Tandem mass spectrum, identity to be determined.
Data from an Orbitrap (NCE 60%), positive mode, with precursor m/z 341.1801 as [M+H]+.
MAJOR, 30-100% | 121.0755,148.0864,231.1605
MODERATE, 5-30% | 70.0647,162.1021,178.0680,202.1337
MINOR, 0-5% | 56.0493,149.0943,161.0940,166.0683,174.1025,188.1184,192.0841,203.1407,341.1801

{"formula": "C19H24N4S", "groups": "tertiary amine, aniline nitrogen, piperidine, thiophene, pyrimidine", "smiles": "c1nc(C2CC2)cc(N2CCC(N3CCc4sccc4C3)CC2)n1"}
